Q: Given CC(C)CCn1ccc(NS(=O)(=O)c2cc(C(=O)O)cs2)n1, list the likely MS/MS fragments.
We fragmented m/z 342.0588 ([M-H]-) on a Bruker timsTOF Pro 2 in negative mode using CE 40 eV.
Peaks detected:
80.9798	16 = C4HS-
81.0325	43
82.0403	4 = C3H4N3-
152.1192	100 = C8H14N3-
216.0805	3 = C8H14N3O2S-
Collision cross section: 170.5
